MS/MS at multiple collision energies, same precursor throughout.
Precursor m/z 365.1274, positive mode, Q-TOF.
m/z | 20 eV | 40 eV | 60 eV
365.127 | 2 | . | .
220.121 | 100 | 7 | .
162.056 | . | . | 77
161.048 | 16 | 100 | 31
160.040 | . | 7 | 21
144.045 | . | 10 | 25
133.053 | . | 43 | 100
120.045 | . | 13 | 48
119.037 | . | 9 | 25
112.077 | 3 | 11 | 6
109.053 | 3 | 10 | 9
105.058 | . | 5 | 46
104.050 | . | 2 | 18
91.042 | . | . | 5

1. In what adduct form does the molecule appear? [M+H]+
2. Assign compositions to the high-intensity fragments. 220.121 C12H16N2O2+; 162.056 C9H8NO2+; 160.040 C9H6NO2+; 144.045 C9H6NO+; 120.045 C7H6NO+; 112.077 C6H10NO+; 105.058 C7H7N+; 104.050 C7H6N+
3. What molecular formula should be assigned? C16H20N4O4S
4. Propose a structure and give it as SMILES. CCCNC(=O)C1CN(S(=O)(=O)c2cnn(C)c2)c2ccccc2O1
